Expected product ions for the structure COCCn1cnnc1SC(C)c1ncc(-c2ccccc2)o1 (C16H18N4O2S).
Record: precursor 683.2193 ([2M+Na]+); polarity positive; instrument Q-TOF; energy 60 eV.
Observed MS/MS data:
182.037 = 100 | 172.077 = 94 | 353.104 = 49 | 166.005 = 15 | 117.071 = 11 | 122.987 = 7
154.120 = 6 | 149.003 = 5 | 151.019 = 4
